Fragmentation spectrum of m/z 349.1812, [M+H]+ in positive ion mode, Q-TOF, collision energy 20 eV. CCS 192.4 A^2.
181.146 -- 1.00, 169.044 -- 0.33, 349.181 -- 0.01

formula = C16H24N6OS
fragments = 181.146 C9H17N4+; 169.044 C7H9N2OS+
groups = urea, piperidine, thiazole
smiles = CCc1nc(C2CCN(C(=O)Nc3ncc(C(C)C)s3)CC2)n[nH]1
name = 4-(5-ethyl-1H-1,2,4-triazol-3-yl)-N-[5-(propan-2-yl)-1,3-thiazol-2-yl]piperidine-1-carboxamide
